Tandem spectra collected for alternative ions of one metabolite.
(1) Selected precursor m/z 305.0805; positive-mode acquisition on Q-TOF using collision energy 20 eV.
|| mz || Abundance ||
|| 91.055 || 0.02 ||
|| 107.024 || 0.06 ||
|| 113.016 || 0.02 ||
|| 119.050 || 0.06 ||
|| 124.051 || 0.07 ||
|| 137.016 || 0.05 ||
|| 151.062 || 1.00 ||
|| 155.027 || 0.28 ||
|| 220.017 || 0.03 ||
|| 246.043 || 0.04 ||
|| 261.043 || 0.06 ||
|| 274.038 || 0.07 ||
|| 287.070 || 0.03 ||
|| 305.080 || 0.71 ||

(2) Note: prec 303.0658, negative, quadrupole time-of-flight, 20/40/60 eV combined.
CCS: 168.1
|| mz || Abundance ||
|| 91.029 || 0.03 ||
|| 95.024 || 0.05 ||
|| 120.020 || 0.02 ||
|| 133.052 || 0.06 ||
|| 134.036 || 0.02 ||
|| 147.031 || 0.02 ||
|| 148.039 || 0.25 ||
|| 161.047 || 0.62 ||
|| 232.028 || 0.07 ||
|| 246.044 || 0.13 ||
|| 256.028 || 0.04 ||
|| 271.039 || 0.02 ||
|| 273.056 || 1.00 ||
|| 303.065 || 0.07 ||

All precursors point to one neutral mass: 304.0732 from 305.0805 as [M+H]+; 304.0731 from 303.0658 as [M-H]-.
Question: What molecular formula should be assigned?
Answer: C14H13ClN4O2
Question: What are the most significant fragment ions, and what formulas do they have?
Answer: from the [M-H]- precursor, 273.056 C13H10ClN4O-, 256.028 C13H7ClN3O-, 161.047 C7H5N4O-, 133.052 C6H5N4-
Question: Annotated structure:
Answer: c1(NC(CO)c2cccc(Cl)c2)ncnc2onc(C)c12
